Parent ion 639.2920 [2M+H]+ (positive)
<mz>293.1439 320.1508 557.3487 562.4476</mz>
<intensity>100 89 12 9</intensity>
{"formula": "C18H17N5O", "instrument": "Bruker timsTOF Pro 2", "collision_energy": "20 eV", "ccs": "208.1"}
